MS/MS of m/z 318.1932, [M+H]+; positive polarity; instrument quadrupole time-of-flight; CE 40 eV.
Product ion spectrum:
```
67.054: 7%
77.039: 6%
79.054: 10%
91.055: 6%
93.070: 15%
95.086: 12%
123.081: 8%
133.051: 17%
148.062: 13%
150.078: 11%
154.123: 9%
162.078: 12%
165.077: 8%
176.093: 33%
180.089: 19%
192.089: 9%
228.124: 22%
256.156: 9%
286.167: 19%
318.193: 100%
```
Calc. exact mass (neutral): 317.1852. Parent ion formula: C16H24N5O2+. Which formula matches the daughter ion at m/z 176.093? C8H10N5+. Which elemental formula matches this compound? C16H23N5O2. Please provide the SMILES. COCc1cc(N2CCCC3(CCCOC3)C2)n2ncnc2n1. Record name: 8-[5-(methoxymethyl)-[1,2,4]triazolo[1,5-a]pyrimidin-7-yl]-2-oxa-8-azaspiro[5.5]undecane.
